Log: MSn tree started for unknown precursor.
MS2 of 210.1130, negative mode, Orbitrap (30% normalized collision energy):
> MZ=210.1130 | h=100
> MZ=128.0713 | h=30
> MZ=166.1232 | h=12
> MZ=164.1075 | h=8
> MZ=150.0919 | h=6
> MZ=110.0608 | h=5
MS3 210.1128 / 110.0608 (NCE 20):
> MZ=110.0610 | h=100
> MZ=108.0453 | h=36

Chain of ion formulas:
C11H16NO3-, minus C5H8O2 gives C6H8NO-
ADDUCT: [M-H]-
FORMULA: C11H17NO3
SMILES: C1CCCC(C(=O)O)N1C(=O)C1CC1C
